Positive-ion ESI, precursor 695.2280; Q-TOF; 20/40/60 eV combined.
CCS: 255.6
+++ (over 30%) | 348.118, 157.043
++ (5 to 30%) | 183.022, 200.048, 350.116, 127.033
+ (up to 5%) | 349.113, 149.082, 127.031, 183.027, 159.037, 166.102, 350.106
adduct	[2M+H]+
neutral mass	347.1104
formula	C17H18FN3O2S
precursor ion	C34H37F2N6O4S2+
fragments	348.118 C17H19FN3O2S+, 183.022 C7H7N2O2S+, 157.043 C6H9N2OS+
groups	urea, benzene ring, thiazole, aryl fluoride
smiles	Fc1cccc(C2(CNC(=O)Nc3nc4c(s3)COCC4)CC2)c1
name	3-{[1-(3-fluorophenyl)cyclopropyl]methyl}-1-{4H,6H,7H-pyrano[4,3-d][1,3]thiazol-2-yl}urea
